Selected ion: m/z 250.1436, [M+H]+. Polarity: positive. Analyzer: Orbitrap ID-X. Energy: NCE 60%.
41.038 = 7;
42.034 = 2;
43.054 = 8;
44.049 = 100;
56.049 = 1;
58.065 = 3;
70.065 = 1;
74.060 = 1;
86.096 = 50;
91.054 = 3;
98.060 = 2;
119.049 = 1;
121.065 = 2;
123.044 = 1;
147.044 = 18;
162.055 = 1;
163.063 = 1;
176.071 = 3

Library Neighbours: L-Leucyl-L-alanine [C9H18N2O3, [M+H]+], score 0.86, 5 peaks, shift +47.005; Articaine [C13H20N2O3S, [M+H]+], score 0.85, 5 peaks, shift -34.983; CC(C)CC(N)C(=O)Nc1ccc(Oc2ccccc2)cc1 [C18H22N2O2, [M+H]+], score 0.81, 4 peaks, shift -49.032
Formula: C14H19NO3
Class: Organoheterocyclic compounds > Benzopyrans > 1-benzopyrans
Name: (4aR,10bR)-rel-4-Propyl-2,3,4,4a,5,10b-hexahydrochromeno[4,3-b][1,4]oxazin-9-ol
Smiles: c12cc(O)ccc1OCC1C2OCCN1CCC
